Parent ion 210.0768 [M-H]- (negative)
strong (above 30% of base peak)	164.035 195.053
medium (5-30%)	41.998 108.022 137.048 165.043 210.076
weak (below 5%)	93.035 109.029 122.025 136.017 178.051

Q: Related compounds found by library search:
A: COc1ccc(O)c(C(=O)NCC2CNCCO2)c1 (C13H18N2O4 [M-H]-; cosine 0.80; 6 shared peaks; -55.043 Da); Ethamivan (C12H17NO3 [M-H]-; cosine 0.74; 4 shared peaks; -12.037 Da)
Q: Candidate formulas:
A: C8H15F2NOS (-0.8 ppm), C10H13NO4 (-1.8 ppm), C5H14ClN5O2 (+2.2 ppm), C11H14FNS (+4.6 ppm)
Q: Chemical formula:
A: C10H13NO4
Q: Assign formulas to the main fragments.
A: 195.053 C9H9NO4-, 165.043 C8H7NO3-, 164.035 C8H6NO3-, 108.022 C6H4O2-, 41.998 CNO-
Q: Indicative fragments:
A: 41.998 = cyanate
Q: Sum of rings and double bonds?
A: 5
Q: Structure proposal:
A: COc1cc(C(=O)NCCO)ccc1O
Q: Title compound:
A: Bryonamide B
Q: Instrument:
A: Orbitrap ID-X, MSn scans merged into one pseudo-MS2
Q: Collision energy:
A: merged NCE 20/30/40/60
